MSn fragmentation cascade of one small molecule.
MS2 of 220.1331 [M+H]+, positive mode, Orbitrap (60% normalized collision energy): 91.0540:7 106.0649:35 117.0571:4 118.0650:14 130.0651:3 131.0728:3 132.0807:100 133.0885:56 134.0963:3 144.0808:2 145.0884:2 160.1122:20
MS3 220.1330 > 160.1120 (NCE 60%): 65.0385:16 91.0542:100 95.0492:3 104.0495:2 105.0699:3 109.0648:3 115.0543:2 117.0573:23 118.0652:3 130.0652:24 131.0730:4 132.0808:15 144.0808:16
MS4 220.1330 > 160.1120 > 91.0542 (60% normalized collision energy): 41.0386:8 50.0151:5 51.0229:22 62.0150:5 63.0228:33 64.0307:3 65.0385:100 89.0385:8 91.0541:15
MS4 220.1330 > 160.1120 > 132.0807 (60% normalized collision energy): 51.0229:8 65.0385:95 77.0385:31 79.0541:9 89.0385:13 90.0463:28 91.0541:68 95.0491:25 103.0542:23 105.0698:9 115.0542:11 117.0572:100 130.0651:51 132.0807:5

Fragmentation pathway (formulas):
C13H18NO2+ -(C2H4O2)-> C11H14N+ -(C4H7N)-> C7H7+
C13H18NO2+ -(C2H4O2)-> C11H14N+ -(C2H4)-> C9H10N+
- What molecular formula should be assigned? C13H17NO2
- Proposed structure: CC(CC(=O)O)N1CCCc2ccccc21
